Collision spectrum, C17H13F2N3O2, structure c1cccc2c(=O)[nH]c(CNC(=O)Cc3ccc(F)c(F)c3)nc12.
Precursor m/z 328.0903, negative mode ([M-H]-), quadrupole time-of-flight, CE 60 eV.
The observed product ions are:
```
107.0299(0.04) "C7H4F-"
127.0368(0.12) "C7H5F2-"
145.0407(0.75) "C8H5N2O-"
157.0401(0.03) "C9H5N2O-"
158.0489(0.39) "C9H6N2O-"
174.0673(1.00) "C9H8N3O-"
```
Ion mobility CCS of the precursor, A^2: 177.3
